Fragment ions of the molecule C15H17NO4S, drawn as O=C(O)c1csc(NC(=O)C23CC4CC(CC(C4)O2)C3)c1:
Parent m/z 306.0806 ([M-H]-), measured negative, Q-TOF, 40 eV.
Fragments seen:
productMz: [80.9807,96.9999,180.1032,197.0643,204.1034,221.0648,228.1034,262.0912]
y: [8,3,10,8,30,4,45,100]
label: ["C4HS-","C4H3NS-","C10H14NO2-",null,null,null,null,"C14H16NO2S-"]
